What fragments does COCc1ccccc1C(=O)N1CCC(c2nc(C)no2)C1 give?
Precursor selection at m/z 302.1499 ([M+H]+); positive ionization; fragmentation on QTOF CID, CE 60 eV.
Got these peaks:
DOMINANT [>30%]: 91.0546 [C7H7+] | INTERMEDIATE [5-30%]: 119.0499 [C8H7O+] 146.0609 [C9H8NO+] 83.0243 [C3H3N2O+] 149.0606 [C9H9O2+] | MINOR [<5%]: 116.0503 [C8H6N+] 89.0391 [C7H5+] 117.0577 [C8H7N+] 118.0418 [C6H4N3+] 132.0453 [C8H6NO+] 168.0809 [C12H10N+] 167.0742 [C12H9N+] 118.0656 [C8H8N+]
